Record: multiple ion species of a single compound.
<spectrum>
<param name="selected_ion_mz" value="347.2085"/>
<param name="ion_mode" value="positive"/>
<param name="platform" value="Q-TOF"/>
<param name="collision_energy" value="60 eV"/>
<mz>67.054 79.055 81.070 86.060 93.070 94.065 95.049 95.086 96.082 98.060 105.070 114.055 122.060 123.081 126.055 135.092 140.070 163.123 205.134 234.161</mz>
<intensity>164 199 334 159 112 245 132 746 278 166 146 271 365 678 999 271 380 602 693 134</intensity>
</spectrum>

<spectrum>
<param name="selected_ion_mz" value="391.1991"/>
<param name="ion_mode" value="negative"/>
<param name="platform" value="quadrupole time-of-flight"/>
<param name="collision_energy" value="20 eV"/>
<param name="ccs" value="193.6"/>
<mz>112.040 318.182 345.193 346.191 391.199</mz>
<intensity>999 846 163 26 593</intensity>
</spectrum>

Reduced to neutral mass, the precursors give 346.2012 from 347.2085 as [M+H]+, 346.2009 from 391.1991 as [M+HCOO]-.
formula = C18H26N4O3
fragments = from the [M+HCOO]- precursor, 345.193 C18H25N4O3-; 318.182 C17H24N3O3-; 112.040 C5H6NO2-
smiles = CNC(=O)C1CC(=O)N(C2CN(C(=O)CC3(C#N)CCCCC3)C2)C1
